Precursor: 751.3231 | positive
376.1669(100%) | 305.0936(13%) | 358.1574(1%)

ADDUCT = [2M+H]+
NEUTRAL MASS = 375.1583
FORMULA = C22H21N3O3
PRECURSOR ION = C44H43N6O6+
NAME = N-[2-methoxy-5-(pyrrolidine-1-carbonyl)phenyl]quinoline-2-carboxamide
SMILES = COc1ccc(C(=O)N2CCCC2)cc1NC(=O)c1ccc2ccccc2n1
INSTRUMENT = Bruker timsTOF Pro 2
COLLISION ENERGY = 40 eV
CCS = 263.5
